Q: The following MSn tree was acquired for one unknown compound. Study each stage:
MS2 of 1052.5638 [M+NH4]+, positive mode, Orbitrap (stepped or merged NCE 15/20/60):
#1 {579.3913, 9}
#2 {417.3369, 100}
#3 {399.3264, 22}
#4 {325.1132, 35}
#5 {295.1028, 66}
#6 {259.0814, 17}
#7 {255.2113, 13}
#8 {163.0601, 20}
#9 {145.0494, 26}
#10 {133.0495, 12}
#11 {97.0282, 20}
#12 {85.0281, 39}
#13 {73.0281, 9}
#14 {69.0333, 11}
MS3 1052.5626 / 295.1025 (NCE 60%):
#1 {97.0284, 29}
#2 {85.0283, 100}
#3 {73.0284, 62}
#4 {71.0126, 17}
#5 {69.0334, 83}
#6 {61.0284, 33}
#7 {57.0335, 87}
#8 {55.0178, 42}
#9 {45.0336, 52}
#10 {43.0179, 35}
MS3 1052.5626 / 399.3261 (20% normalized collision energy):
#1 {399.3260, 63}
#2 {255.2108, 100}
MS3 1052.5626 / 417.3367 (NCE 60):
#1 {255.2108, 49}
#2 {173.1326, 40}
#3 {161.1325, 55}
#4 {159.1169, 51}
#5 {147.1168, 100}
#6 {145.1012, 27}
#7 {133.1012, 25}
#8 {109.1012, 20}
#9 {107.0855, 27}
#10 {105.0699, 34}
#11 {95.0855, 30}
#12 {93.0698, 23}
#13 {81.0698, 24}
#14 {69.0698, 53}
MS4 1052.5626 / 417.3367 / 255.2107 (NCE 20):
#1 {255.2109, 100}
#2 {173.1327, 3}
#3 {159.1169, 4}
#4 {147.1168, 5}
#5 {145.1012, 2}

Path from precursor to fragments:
C50H86NO22+, minus C23H43NO20 gives C27H43O2+
C50H86NO22+, minus C23H41NO19 gives C27H45O3+, minus C8H18O3 gives C19H27+
Q: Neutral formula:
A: C50H82O22
Q: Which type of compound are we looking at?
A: Steroids and steroid derivatives / Steroidal glycosides
Q: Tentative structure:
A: C1(O)C(OC2C(CO)OC(OC3CCC4(C)C(CCC5C4CCC4(C)C5CC5OC6(CCC(C)CO6)C(C)C54)C3)C(O)C2O)OC(COC2OCC(O)C(O)C2O)C(OC2OC(CO)C(O)C(O)C2O)C1O
Q: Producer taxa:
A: Asparagus filicinus
